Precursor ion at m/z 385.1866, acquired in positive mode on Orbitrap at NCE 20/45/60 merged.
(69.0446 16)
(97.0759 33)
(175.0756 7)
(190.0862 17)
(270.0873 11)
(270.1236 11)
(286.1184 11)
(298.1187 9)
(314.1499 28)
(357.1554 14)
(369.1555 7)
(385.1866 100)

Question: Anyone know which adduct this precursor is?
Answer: [M+H]+
Question: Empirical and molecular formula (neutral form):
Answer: C20H24N4O4
Question: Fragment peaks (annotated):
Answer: 369.1555 C19H21N4O4+, 357.1554 C18H21N4O4+
Question: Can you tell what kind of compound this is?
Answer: Purines and purine derivatives
Question: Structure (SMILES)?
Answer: CCn1c(=O)c2c(nc(C=Cc3ccc(OC)c(OC)c3)n2C)n(CC)c1=O
Question: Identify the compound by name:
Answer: Istradefylline
